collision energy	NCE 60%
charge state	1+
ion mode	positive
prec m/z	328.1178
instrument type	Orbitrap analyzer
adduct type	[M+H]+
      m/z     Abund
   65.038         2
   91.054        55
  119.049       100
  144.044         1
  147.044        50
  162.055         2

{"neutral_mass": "327.1107", "precursor_ion": "C18H18NO5+", "fragments": "147.044 C9H7O2+, 119.049 C8H7O+, 91.054 C7H7+", "diagnostic_ions": "147.044 = coumaroyl acylium, 91.054 = benzyl/tropylium", "formula": "C18H17NO5", "rdbe": "11", "class": "Carboxylic acids and derivatives / Amino acids, peptides, and analogues", "groups": "carboxylic acid, amide, phenol, benzene ring", "smiles": "c1cc(O)ccc1C=CC(=O)NC(Cc1ccc(O)cc1)C(=O)O", "name": "(2S)-3-(4-hydroxyphenyl)-2-[3-(4-hydroxyphenyl)prop-2-enamido]propanoic acid"}
